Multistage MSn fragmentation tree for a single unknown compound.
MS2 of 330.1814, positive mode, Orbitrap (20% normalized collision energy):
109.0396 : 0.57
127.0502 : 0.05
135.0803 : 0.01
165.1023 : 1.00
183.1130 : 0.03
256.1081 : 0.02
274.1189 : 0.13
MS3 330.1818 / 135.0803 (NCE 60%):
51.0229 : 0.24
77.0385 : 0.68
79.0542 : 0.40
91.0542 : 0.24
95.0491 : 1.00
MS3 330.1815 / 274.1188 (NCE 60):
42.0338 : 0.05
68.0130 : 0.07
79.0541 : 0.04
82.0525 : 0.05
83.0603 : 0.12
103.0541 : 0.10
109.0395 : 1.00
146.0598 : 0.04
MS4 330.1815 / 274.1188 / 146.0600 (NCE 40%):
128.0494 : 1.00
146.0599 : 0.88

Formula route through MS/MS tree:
C18H24N3O3+, minus C9H13N3O2 gives C9H11O+
C18H24N3O3+, minus C4H8 gives C14H16N3O3+, minus C5H8N2O2 gives C9H8NO+
{"adduct": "[M+H]+", "formula": "C18H23N3O3", "smiles": "C(CNC(=O)c1cnn(C(C)(C)C)c1C)(C(=O)O)c1ccccc1", "name": "3-[(1-tert-butyl-5-methyl-1H-pyrazol-4-yl)formamido]-2-phenylpropanoic acid"}
